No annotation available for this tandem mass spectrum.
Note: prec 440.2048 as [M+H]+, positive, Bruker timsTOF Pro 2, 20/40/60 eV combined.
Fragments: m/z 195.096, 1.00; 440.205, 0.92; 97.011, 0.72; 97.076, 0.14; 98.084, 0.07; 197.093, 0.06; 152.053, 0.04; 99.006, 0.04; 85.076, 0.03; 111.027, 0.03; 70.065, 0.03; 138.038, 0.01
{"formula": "C21H33N3O3S2", "smiles": "O=C(CN1CCN(Cc2ccsc2)CC1)N(C1CCCCC1)C1CCS(=O)(=O)C1"}
